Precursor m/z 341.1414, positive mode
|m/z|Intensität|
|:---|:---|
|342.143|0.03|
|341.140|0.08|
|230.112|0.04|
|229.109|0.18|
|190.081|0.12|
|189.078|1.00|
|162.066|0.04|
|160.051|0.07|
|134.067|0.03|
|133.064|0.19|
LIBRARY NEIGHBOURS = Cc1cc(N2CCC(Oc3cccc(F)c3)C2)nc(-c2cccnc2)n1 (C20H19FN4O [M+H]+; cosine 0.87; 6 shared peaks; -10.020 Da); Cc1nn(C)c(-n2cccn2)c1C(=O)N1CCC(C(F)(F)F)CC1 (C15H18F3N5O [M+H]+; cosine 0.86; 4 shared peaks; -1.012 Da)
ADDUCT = [M+H]+
CANDIDATE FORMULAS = C18H17FN4O2 (+1.7 ppm), C15H18F2N4O3 (-1.7 ppm), C10H18F6N4O2 (+2.1 ppm), C11H22F2N6S2 (+7.6 ppm); 61 CHNOPSFCl formulas within 10 ppm
FORMULA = C18H17FN4O2
SMILES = Cn1cnc2cc(C(=O)N3CCC(Oc4ccc(F)cc4)C3)cnc21
NAME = 3-(4-fluorophenoxy)-1-{3-methyl-3H-imidazo[4,5-b]pyridine-6-carbonyl}pyrrolidine
INSTRUMENT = Bruker timsTOF Pro 2
COLLISION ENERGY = 40 eV
CCS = 177.8
